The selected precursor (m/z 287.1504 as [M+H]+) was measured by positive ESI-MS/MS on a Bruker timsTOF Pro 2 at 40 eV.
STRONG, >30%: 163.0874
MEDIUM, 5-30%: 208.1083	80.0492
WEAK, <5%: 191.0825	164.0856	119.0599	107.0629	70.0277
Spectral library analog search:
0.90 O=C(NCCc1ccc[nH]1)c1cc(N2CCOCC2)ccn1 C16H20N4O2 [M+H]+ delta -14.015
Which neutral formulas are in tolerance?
C15H18N4O2 (+0.5 ppm), C12H24F2O3S (+5.9 ppm), C11H24ClFN2O3 (-9.9 ppm); 26 CHNOPSFCl formulas within 10 ppm
Formula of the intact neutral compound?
C15H18N4O2
Q: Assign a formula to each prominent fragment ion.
208.1083 C10H14N3O2+; 163.0874 C9H11N2O+; 80.0492 C5H6N+
Total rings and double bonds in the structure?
9
Which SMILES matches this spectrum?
O=C(NCc1ccc[nH]1)c1cc(N2CCOCC2)ccn1
